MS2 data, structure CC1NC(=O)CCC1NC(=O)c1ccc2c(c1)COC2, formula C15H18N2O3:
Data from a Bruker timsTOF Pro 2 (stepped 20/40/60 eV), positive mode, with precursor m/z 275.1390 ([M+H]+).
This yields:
- intense (over 30%): 91.0547 [C7H7+],119.0497 [C8H7O+],147.0447 [C9H7O2+]
- moderate (5 to 30%): 258.1135 [C15H16NO3+],275.1401 [C15H19N2O3+]
- faint (up to 5%): 65.0399 [C5H5+],85.0656 [C5H9O+],89.0394 [C7H5+],90.0466 [C7H6+],111.0928 [C6H11N2+],112.0765 [C6H10NO+],113.0602,164.0713 [C9H10NO2+]
CCS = 171.2
